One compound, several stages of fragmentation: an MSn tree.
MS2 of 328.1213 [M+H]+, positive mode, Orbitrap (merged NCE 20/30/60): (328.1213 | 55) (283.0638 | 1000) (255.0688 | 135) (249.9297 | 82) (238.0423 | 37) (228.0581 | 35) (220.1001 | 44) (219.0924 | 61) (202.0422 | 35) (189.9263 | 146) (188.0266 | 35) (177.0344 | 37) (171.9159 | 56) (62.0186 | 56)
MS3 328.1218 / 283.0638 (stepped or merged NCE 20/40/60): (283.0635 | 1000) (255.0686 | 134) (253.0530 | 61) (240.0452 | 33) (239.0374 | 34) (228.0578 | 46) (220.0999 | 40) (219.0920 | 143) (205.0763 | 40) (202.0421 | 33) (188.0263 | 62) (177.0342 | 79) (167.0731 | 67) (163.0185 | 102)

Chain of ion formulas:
C18H19ClN3O+, minus C2H7N gives C16H12ClN2O+
1. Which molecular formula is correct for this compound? C18H18ClN3O
2. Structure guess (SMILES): CCNCc1cc(Nc2ccnc3cc(Cl)ccc23)ccc1O
3. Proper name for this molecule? desethylamodiaquine
